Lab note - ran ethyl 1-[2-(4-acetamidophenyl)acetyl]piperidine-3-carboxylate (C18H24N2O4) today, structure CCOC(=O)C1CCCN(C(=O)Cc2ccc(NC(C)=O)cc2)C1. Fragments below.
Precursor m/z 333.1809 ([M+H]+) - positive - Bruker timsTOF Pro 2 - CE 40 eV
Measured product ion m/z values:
84.0820;38 | 101.0604;6 | 106.0660;100 | 107.0501;2 | 112.0764;45 | 129.0921;6 | 148.0767;17 | 158.1183;33 | 176.0716;4
CCS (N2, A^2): 185.9
